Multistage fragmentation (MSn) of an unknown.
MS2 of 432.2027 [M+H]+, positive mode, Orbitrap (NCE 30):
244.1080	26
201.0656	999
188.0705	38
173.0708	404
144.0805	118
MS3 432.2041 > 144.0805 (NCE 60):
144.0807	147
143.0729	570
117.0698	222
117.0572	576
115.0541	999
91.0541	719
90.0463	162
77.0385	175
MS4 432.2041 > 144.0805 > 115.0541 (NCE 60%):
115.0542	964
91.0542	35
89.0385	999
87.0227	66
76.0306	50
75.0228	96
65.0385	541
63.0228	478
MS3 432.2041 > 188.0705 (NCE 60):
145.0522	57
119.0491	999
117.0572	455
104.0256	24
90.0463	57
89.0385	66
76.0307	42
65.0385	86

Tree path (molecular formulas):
C24H26N5O3+ -(C14H16N4O3)-> C10H10N+ -(CH3N)-> C9H7+
{"formula": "C24H25N5O3", "smiles": "c1cccc2[nH]cc(CCNC(=O)C(C)NC(=O)C(C)n3cnc4ccccc4c3=O)c12"}
